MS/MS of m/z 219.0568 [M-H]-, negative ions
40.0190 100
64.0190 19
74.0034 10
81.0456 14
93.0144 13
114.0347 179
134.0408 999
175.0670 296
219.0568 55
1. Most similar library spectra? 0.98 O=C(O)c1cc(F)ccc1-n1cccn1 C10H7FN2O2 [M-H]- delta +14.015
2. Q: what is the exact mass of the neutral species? 220.0648
3. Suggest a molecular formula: C11H9FN2O2
4. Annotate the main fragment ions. 175.0670 C10H8FN2-
5. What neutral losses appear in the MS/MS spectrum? CO2 (carbon dioxide) to 175.0670
6. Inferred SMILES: Cc1nn(-c2cccc(F)c2)cc1C(=O)O
7. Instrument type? Orbitrap ID-X, MSn scans merged into one pseudo-MS2
8. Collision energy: NCE 15/20/40/60 merged
